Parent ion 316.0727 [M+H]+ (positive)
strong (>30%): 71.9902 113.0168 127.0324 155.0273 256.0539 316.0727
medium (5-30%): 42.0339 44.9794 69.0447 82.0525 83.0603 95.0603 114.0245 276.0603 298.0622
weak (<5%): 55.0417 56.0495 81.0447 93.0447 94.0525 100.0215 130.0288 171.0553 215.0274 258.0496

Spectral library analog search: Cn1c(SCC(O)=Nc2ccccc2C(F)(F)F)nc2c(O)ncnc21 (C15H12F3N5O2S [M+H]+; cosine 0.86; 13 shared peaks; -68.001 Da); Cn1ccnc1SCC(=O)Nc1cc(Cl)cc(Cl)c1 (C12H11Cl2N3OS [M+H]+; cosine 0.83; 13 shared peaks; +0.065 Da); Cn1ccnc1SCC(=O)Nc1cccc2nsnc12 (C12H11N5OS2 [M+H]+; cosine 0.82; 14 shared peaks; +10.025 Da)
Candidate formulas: C13H12F3N3OS (+0.3 ppm), C9H18ClN3O5S (-0.5 ppm), C11H15ClN5O2P (+0.7 ppm), C9H15ClF5NO3 (-2.0 ppm), C10H13F4N3O2S (-3.3 ppm); 33 CHNOPSFCl formulas within 5 ppm
Anyone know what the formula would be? C13H12F3N3OS
Which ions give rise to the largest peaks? 155.0273 C6H7N2OS+, 127.0324 C5H7N2S+, 71.9902 C2H2NS+
RDBE: 8
Detected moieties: amide, thioether, benzene ring, imidazole, trifluoromethyl
Give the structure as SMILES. c1cccc(NC(=O)CSc2nccn2C)c1C(F)(F)F
Which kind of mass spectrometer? Orbitrap ID-X, MSn scans merged into one pseudo-MS2
Energy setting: merged NCE 20/30/40/60
